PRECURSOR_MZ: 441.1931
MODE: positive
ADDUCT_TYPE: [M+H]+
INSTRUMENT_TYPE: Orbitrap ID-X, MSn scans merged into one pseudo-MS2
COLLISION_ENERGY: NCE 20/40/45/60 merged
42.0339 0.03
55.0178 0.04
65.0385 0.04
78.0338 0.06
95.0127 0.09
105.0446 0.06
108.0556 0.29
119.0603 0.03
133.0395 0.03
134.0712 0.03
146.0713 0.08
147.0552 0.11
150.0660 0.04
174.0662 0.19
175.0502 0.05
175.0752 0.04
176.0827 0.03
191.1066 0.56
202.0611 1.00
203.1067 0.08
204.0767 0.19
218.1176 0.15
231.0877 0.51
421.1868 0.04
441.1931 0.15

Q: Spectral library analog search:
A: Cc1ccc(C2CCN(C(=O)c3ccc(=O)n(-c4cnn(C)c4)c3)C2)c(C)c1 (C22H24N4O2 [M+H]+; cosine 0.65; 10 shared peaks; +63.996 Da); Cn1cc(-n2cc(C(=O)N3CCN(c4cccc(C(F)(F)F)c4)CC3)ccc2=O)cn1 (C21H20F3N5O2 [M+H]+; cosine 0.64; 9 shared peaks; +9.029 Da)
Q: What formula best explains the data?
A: C23H25FN4O4
Q: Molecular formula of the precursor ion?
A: C23H26FN4O4+
Q: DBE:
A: 13
Q: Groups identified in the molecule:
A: amide, methoxy, benzene ring, pyridine, piperidine, pyrazole
Q: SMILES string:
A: COc1cc(OC)cc(C2(F)CCN(C(=O)c3ccc(=O)n(-c4cnn(C)c4)c3)CC2)c1
